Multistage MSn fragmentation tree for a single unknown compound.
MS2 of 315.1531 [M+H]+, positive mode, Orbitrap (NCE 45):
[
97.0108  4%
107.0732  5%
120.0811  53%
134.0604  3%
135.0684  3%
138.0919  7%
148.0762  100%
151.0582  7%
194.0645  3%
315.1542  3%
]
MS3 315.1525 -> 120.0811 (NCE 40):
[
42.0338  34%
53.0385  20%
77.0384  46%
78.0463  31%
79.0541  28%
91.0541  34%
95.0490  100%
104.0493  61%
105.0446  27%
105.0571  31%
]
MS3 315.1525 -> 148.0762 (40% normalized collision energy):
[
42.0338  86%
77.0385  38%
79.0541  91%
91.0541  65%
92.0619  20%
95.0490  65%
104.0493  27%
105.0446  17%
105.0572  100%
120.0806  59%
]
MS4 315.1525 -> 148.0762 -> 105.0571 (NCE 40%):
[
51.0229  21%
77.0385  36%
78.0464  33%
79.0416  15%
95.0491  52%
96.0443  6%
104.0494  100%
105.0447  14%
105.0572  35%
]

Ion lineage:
C18H23N2OS+ -(C10H13NOS)-> C8H10N+
C18H23N2OS+ -(C9H13NS)-> C9H10NO+ -(C2H3O)-> C7H7N+
Question: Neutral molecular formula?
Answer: C18H22N2OS
Question: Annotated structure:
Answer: CN(C)c1cccc(C(=O)N2CCC(c3ccsc3)CC2)c1
